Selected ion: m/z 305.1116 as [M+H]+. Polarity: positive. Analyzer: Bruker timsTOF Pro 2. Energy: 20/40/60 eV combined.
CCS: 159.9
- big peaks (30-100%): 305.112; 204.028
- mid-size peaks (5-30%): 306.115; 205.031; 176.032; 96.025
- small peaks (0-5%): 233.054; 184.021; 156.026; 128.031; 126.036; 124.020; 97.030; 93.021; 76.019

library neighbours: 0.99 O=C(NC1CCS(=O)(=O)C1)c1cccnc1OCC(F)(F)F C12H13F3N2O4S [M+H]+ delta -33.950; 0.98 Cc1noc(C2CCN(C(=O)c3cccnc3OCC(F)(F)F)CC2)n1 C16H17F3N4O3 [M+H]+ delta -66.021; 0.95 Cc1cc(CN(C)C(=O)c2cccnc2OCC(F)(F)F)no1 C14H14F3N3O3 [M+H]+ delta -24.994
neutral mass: 304.1035
formula: C13H15F3N2O3
fragments: 204.028 C8H5F3NO2+; 176.032 C7H5F3NO+
groups: amide, pyridine, trifluoromethyl
smiles: O=C(NCC1CCOC1)c1cccnc1OCC(F)(F)F
name: N-[(oxolan-3-yl)methyl]-2-(2,2,2-trifluoroethoxy)pyridine-3-carboxamide
